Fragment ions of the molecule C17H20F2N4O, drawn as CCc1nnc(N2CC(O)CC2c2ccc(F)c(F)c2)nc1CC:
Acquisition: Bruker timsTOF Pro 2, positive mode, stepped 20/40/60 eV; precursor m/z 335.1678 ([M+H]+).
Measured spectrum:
+++ > 30 %: [195.124 [C9H15N4O+] / 335.169 [C17H21F2N4O+]]
++ 5–30 %: [80.037 / 317.158 [C17H19F2N4+]]
+ ≤ 5 %: [119.086 / 150.059 / 153.114 [C7H13N4+] / 165.051 [C10H7F2+]]
